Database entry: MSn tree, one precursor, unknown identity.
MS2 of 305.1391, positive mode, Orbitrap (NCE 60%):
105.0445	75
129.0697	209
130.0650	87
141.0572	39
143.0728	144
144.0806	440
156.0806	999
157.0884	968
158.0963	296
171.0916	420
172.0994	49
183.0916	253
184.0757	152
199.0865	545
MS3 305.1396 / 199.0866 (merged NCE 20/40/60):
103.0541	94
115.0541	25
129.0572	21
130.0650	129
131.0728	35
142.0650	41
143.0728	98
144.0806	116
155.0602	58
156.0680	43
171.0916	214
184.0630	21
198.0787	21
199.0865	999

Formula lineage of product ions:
C18H17N4O+, minus C6H6N2 gives C12H11N2O+
Which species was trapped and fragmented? [M+H]+. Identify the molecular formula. C18H16N4O. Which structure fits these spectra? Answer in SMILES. Cc1ccc2nc(C)c(C(=O)NN=Cc3cccnc3)cc2c1.
